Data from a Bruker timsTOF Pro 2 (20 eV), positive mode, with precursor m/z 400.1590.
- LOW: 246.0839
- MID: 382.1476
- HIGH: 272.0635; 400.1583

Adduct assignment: [M+H]+
What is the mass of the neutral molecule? 399.1507
Molecular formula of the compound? C20H19F2N5O2
RDB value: 13
SMILES: c1cccc(-c2cc(C(F)F)n3ncc(C(=O)NCC4CCNC(=O)C4)c3n2)c1
